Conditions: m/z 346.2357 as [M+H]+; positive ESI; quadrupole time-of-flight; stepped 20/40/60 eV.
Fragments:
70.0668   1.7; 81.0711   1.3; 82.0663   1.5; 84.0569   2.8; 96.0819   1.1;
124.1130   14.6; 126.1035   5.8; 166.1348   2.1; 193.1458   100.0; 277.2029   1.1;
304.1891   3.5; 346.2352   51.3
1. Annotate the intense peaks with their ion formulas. 304.1891 C14H22N7O+; 193.1458 C10H17N4+; 126.1035 C6H12N3+; 124.1130 C8H14N+
2. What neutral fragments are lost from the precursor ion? C3H6 (propene) to 304.1891
3. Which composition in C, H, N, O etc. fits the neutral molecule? C17H27N7O
4. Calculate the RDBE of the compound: 8
5. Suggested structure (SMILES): C1CC(Cn2cncn2)CN(C(C)C(=O)Nc2ccnn2C(C)C)C1
6. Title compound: N-[1-(propan-2-yl)-1H-pyrazol-5-yl]-2-{3-[(1H-1,2,4-triazol-1-yl)methyl]piperidin-1-yl}propanamide
